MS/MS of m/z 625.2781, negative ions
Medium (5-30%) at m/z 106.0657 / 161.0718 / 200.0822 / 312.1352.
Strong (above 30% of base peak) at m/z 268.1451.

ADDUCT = [2M-H]-
FORMULA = C17H19N3O3
SMILES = O=C(O)Cc1cccc(NC(=O)c2ccn(C3CCCC3)n2)c1
INSTRUMENT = Bruker timsTOF Pro 2
COLLISION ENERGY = 40 eV
CCS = 243.0
